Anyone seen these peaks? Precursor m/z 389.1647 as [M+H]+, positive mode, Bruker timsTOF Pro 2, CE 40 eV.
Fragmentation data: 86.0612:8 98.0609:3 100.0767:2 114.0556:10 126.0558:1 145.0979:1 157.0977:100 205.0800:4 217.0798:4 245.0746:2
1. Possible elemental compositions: C19H24N4O3S (+1.3 ppm), C17H26F5O2P (-4.2 ppm), C9H22F6N8S (-4.7 ppm); 111 CHNOPSFCl formulas within 10 ppm
2. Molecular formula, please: C19H24N4O3S
3. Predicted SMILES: CNC(=O)C1CN(CC(=O)Nc2ncc(Cc3cccc(C)c3)s2)CCO1
